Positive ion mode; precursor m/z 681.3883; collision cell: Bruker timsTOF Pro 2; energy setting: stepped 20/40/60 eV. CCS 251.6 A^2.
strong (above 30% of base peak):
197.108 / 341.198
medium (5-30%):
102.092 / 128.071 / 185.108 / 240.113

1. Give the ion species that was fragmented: [2M+H]+
2. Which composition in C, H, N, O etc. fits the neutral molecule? C19H24N4O2
3. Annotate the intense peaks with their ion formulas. 341.198 C19H25N4O2+; 197.108 C13H13N2+; 185.108 C12H13N2+; 128.071 C6H10NO2+; 102.092 C5H12NO+
4. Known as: N-{[4-(3-cyclopropyl-1H-pyrazol-1-yl)phenyl]methyl}-2-(hydroxymethyl)pyrrolidine-1-carboxamide
5. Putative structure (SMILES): O=C(NCc1ccc(-n2ccc(C3CC3)n2)cc1)N1CCCC1CO
